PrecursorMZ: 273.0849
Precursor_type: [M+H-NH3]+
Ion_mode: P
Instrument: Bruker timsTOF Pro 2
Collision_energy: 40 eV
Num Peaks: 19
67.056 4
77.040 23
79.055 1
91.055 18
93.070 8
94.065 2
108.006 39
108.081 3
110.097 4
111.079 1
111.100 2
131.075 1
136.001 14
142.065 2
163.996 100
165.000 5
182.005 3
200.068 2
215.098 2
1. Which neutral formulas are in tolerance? C12H14F3N3O2 (+1.2 ppm), C10H11N9O2 (+2.1 ppm), C9H15F4N3O3 (-2.7 ppm), C8H16N7O3P (-3.6 ppm); 28 CHNOPSFCl formulas within 10 ppm
2. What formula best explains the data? C12H14F3N3O2
3. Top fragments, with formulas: 163.996 C5HF3NO2+; 108.006 C3HF3N+; 91.055 C7H7+
4. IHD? 6
5. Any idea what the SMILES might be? NC1CC(NC(=O)c2coc(C(F)(F)F)n2)C12CCC2
